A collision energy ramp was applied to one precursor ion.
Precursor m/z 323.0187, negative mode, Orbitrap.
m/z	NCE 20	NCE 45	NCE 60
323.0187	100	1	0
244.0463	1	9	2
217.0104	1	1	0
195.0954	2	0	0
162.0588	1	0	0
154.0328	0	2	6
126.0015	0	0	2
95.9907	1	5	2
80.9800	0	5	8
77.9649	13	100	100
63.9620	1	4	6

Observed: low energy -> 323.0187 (C10H15N2O4S3-) base peak; high energy -> 77.9649 (NO2S-) base peak.
ADDUCT: [M-H]-
FRAGMENTS: 77.9649 NO2S-
FORMULA: C10H16N2O4S3
CLASS: Organoheterocyclic compounds > Thiophenes > 2,3,5-trisubstituted thiophenes
NAME: dorzolamide
SMILES: CC1CC(NCC)c2cc(S(N)(=O)=O)sc2S1(=O)=O
